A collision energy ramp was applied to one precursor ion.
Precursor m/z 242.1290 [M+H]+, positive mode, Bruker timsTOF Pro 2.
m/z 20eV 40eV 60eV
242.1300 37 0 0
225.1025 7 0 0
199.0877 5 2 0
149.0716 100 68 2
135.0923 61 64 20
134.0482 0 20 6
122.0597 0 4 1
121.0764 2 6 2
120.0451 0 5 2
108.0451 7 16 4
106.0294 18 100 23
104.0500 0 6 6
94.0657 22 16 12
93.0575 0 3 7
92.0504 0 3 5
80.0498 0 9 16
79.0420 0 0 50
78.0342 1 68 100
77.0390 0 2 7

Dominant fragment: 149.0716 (C8H9N2O+) at low energy, 78.0342 (C5H4N+) at high energy.
1. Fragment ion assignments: 149.0716 C8H9N2O+, 135.0923 C8H11N2+, 134.0482 C7H6N2O+, 108.0451 C6H6NO+, 106.0294 C6H4NO+, 94.0657 C6H8N+, 80.0498 C5H6N+, 79.0420 C5H5N+
2. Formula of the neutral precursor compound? C14H15N3O
3. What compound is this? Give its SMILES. CC1c2cccn2CCN1C(=O)c1cccnc1
